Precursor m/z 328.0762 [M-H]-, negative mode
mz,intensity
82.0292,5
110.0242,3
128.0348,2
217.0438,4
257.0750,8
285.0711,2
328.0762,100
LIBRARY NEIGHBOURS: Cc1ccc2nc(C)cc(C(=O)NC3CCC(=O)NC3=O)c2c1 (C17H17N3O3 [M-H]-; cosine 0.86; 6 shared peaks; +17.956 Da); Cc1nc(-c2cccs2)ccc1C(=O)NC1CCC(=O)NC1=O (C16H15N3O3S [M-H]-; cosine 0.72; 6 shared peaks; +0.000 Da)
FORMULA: C16H15N3O3S
GROUPS: amide, imide, benzene ring, thiazole
SMILES: Cc1csc(-c2cccc(C(=O)NC3CCC(=O)NC3=O)c2)n1
INSTRUMENT: Orbitrap ID-X
COLLISION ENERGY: NCE 20
